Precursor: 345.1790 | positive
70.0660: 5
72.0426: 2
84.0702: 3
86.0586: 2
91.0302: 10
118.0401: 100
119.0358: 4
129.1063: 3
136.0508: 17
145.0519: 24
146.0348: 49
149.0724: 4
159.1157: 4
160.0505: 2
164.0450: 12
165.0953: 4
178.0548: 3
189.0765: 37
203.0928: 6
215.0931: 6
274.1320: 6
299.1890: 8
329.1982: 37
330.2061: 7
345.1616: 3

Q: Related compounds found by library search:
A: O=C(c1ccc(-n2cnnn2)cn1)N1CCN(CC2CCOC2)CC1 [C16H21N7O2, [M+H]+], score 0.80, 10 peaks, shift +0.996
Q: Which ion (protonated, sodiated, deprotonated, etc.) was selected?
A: [M+H]+
Q: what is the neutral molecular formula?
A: C15H20N8O2
Q: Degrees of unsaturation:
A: 10
Q: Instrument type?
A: Bruker timsTOF Pro 2
Q: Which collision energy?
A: 40 eV
Q: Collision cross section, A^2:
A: 181.1
